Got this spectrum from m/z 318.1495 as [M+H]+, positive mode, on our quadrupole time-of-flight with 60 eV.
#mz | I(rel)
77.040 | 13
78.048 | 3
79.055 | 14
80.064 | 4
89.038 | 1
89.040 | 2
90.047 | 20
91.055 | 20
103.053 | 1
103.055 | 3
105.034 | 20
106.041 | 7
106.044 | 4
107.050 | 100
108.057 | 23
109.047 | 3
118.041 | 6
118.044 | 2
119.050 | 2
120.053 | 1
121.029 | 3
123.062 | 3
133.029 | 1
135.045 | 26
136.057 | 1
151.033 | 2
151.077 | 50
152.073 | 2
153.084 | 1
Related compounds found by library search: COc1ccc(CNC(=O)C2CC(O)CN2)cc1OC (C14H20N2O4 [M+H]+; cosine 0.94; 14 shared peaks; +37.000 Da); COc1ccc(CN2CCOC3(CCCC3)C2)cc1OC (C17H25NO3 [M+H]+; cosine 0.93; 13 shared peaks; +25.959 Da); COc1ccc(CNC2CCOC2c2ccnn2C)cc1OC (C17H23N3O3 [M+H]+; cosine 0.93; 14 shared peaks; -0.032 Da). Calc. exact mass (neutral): 317.1427. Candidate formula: C18H20FNO3. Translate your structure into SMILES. COc1ccc(CNC(=O)CCc2ccccc2F)cc1OC.
